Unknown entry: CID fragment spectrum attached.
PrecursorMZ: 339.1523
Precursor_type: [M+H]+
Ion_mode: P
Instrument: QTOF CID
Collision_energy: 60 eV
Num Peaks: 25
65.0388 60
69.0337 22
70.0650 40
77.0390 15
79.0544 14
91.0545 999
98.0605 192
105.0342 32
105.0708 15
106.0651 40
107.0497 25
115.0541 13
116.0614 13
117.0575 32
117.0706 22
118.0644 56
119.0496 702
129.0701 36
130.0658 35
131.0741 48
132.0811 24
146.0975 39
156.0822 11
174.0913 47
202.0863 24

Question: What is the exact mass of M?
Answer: 338.1442
Question: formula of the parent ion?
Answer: C17H21F2N2O3+
Question: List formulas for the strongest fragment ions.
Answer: 174.0913 C11H12NO+; 129.0701 C10H9+; 119.0496 C8H7O+; 118.0644 C8H8N+; 106.0651 C7H8N+; 98.0605 C5H8NO+; 91.0545 C7H7+; 70.0650 C4H8N+
Question: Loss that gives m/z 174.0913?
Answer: C6H9F2NO2
Question: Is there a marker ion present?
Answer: 91.0545 = benzyl/tropylium, 70.0650 = pyrrolinium (proline/pyrrolidine immonium)
Question: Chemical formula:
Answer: C17H20F2N2O3
Question: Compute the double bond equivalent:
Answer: 8
Question: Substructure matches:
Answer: amide; lactam; benzene ring; pyrrolidine
Question: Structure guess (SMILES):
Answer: O=C1CCCN1Cc1cccc(C(=O)N2CCC(OC(F)F)C2)c1
